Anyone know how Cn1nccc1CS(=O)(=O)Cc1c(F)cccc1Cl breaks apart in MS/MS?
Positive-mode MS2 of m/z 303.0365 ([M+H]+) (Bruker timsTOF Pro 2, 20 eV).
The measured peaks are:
95.0612:30 96.0690:100 239.0752:30 303.0370:61
